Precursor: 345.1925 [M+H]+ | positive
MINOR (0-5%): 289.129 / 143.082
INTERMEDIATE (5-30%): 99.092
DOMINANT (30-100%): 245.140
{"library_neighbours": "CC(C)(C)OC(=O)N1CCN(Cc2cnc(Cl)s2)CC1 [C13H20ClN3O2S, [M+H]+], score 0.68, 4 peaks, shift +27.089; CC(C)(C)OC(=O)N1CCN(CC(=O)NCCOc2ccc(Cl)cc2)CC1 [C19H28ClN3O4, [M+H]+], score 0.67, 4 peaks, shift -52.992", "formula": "C18H24N4O3", "neutral_losses": "C4H8 (butene) to 289.129; C5H8O2 (a Boc group, as isobutene + CO2) to 245.140", "groups": "tertiary amine; carbamate; benzene ring; piperazine; pyrimidine", "smiles": "CC(C)(C)OC(=O)N1CCN(Cc2nc3ccccc3c(=O)[nH]2)CC1", "name": "tert-butyl 4-[(4-oxo-3,4-dihydroquinazolin-2-yl)methyl]piperazine-1-carboxylate", "instrument": "Bruker timsTOF Pro 2", "collision_energy": "20 eV", "ccs": "189.6"}
